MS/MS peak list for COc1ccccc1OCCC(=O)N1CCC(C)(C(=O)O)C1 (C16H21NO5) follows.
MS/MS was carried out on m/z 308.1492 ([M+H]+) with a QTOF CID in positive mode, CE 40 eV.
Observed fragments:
strong [above 30% of base peak]: 84.082 112.076 128.071 184.097
medium [5-30%]: 110.060 122.037 130.087 156.102
